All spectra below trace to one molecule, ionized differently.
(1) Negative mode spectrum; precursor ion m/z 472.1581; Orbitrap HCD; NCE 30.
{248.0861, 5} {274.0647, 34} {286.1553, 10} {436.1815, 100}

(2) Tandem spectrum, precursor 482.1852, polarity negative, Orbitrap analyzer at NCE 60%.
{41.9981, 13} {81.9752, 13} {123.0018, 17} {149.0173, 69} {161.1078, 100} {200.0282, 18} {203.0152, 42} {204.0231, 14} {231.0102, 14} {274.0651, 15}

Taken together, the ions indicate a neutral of 437.1887 from 472.1581 as [M+Cl]-; 437.1870 from 482.1852 as [M+HCOO]-.
Composition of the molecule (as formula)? C23H27N5O2S. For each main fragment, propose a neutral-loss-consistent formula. from the [M+Cl]- precursor, 436.1815 C23H26N5O2S-; 286.1553 C16H20N3O2-; 248.0861 C12H14N3OS-. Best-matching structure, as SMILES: CCCC(NC(=O)c1cnc2snc(C)c2c1)C(=O)Nc1cccc(N2CCCC2)c1.
